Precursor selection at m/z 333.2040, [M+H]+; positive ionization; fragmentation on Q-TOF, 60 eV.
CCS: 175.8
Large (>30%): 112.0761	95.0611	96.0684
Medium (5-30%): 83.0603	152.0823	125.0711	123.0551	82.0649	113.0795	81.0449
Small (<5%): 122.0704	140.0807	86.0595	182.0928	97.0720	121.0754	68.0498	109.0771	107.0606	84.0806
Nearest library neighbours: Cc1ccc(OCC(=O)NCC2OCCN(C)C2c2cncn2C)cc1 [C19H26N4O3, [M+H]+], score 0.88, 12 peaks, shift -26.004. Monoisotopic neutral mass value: 332.1961. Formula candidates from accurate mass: C16H24N6O2 (+2.0 ppm), C15H28F4O3 (-2.2 ppm), C18H33ClOS (+8.0 ppm); 27 CHNOPSFCl formulas within 10 ppm. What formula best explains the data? C16H24N6O2. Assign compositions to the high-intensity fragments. 112.0761 C6H10NO+, 96.0684 C5H8N2+, 95.0611 C5H7N2+. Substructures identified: amide; tertiary amine; morpholine; imidazole; pyrazole. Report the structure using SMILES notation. Cc1nccn1CC(=O)NCC1OCCN(C)C1c1ccnn1C.
